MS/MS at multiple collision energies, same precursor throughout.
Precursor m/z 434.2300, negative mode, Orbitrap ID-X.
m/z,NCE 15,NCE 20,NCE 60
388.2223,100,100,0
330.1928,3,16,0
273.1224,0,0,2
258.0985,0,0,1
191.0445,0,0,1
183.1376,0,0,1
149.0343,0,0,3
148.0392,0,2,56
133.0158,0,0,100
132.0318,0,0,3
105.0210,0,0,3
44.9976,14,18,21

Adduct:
[M+HCOO]-
Which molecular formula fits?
C21H31N3O4
Enter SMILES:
COc1cc(C=NNC(=O)C2CCC(C(C)(C)C)CC2)ccc1OCC(N)=O
